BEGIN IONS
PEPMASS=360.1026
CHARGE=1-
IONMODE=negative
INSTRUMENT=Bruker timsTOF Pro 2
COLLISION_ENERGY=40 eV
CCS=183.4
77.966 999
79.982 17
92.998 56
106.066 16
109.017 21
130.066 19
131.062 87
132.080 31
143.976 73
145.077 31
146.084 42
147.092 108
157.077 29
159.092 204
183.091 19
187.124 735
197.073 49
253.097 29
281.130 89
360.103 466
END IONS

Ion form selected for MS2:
[M-H-H2O]-
Provide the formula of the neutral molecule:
C17H21N3O5S
Structural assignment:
Cc1cc(C(=O)O)ccc1S(=O)(=O)Nc1cnn(C2CCOCC2)c1C
